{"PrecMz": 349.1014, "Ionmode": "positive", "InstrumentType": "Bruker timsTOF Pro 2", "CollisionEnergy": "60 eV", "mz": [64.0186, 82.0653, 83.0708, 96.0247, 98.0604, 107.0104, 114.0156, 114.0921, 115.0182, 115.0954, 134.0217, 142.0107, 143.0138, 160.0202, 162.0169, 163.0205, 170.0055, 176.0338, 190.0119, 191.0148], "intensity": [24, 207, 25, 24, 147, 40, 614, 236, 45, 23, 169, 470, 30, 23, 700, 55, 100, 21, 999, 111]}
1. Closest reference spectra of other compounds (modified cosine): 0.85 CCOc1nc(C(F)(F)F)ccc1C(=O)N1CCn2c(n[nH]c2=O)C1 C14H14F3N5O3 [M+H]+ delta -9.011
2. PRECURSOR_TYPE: [M+H]+
3. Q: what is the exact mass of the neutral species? 348.0933
4. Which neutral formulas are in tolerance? C14H15F3N2O5 (+2.3 ppm), C12H12F4N6O2 (-4.8 ppm), C13H19ClFN4O2P (+6.6 ppm), C13H23ClF2O4S (-9.3 ppm); 111 CHNOPSFCl formulas within 10 ppm
5. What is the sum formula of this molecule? C14H15F3N2O5
6. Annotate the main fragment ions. 190.0119 C7H3F3NO2+; 162.0169 C6H3F3NO+; 134.0217 C5H3F3N+; 114.0921 C6H12NO+; 82.0653 C5H8N+
7. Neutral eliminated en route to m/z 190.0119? C7H13NO3
8. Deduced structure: COCC1(C(=O)O)CCCN1C(=O)c1ccc(C(F)(F)F)[nH]c1=O
